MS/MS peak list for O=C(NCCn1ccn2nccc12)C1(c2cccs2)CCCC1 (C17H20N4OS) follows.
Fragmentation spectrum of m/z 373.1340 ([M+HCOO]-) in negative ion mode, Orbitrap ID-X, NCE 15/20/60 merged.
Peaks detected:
- large: 44.998, 106.040 [C5H4N3-], 327.128 [C17H19N4OS-]
- small: 337.052
